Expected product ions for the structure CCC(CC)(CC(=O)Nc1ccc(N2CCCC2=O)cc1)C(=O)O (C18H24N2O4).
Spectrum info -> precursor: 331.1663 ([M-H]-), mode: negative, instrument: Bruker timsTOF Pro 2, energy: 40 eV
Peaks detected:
> 111.0814 0.07
> 126.0325 0.02
> 133.0405 0.03
> 147.0562 0.02
> 155.0711 0.03
> 175.0873 1.00
> 287.1760 0.20
Ion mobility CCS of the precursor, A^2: 189.6
